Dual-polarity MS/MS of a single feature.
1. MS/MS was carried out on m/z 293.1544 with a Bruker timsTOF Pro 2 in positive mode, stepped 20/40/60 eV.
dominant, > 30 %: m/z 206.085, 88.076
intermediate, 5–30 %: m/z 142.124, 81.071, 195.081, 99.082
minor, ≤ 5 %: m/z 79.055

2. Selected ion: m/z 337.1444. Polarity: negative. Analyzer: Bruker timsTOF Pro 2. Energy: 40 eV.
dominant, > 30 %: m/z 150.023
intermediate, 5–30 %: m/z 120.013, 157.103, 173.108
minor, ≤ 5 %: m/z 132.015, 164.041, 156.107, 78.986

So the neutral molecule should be 292.1471 from 293.1544 as [M+H]+; 292.1462 from 337.1444 as [M+HCOO]-.
Elemental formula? C12H24N2O4S. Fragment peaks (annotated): from the [M+HCOO]- precursor, 150.023 C4H8NO3S-; 120.013 C3H6NO2S-. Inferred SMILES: CC(C)CCC(=O)NCCS(=O)(=O)N1CCOCC1. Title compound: 4-methyl-N-[2-(morpholine-4-sulfonyl)ethyl]pentanamide.
